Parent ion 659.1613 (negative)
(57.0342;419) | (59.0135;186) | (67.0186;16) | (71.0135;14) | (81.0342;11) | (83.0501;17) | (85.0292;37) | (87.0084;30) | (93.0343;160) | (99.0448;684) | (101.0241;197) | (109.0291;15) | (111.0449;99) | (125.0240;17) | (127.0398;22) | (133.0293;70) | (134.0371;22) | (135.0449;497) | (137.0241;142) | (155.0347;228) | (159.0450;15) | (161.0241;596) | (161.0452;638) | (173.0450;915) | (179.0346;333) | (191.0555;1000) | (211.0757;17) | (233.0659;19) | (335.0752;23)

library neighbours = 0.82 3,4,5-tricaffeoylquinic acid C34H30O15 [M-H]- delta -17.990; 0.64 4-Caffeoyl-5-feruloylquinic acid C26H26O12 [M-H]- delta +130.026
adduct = [M-H]-
formula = C31H32O16
fragments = 191.0555 C7H11O6-; 173.0450 C7H9O5-; 161.0452 C6H9O5-; 161.0241 C9H5O3-; 99.0448 C5H7O2-
smiles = CC(O)(CC(=O)O)CC(=O)OC1C(OC(=O)C=Cc2ccc(O)c(O)c2)CC(O)(C(=O)O)CC1OC(=O)C=Cc1ccc(O)c(O)c1
instrument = Orbitrap ID-X
collision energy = NCE 60%
